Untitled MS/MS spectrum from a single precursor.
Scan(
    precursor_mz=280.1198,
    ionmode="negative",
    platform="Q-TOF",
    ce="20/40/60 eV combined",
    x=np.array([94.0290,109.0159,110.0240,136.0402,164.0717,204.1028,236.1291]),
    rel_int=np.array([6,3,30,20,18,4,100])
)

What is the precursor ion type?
[M-H]-
Q: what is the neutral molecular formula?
C14H19NO5
What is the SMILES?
COC1(C)CC(NC(=O)c2ccc(C(=O)O)o2)C1(C)C
Q: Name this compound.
5-[(3-methoxy-2,2,3-trimethylcyclobutyl)carbamoyl]furan-2-carboxylic acid
